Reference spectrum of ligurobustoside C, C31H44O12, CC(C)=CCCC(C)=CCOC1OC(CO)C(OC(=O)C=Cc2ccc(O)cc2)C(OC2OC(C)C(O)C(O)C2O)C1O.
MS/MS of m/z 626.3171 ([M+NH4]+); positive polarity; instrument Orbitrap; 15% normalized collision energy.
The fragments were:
- + [≤ 5 %]: 164.0917 327.1070 [C15H19O8+] 419.1350 [C21H23O9+]
- ++ [5–30 %]: 81.0695 [C6H9+] 85.0280 [C4H5O2+] 129.0542 [C6H9O3+] 137.1322 [C10H17+] 165.0544 [C9H9O3+] 293.1024 [C15H17O6+] 455.1551 [C21H27O11+]
- +++ [> 30 %]: 147.0438 [C9H7O2+] 309.0973 [C15H17O7+]
